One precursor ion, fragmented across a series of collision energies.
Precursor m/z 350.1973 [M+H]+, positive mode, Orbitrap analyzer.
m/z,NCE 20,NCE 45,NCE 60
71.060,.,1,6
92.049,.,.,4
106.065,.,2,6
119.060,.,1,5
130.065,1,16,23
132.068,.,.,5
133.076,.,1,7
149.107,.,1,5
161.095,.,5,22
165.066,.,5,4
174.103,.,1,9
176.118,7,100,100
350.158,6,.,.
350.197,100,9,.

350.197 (C20H24N5O+) rules the low-energy spectrum, and 176.118 (C10H14N3+) rules the high-energy one.
FRAGMENTS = 176.118 C10H14N3+; 161.095 C9H11N3+; 130.065 C9H8N+
FORMULA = C20H23N5O
SMILES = CN(C)c1ncc2c(n1)CCC(NC(=O)Cn1ccc3ccccc31)C2
